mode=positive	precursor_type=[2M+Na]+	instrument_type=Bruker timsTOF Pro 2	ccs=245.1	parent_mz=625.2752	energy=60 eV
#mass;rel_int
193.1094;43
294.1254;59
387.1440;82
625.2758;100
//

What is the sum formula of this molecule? C16H19N3O3
Unsaturation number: 9
